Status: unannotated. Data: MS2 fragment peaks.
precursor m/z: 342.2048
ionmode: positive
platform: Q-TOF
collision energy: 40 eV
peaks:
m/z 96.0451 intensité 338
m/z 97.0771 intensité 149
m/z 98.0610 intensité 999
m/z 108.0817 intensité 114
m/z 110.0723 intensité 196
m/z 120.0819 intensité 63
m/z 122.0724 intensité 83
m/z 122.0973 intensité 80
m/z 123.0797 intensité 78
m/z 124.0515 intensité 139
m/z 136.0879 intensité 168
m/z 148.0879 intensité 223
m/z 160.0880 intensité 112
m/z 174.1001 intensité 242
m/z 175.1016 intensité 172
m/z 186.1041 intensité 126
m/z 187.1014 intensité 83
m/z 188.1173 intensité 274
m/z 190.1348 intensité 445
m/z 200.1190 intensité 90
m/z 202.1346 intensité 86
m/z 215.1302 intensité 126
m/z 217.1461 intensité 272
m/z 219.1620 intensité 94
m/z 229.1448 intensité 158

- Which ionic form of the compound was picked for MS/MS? [M+H]+
- Candidate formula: C17H23N7O
- Give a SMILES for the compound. Cc1c(C(=O)N2CC(c3nc(C4CC4)n[nH]3)C(C3CC3)C2)nnn1C
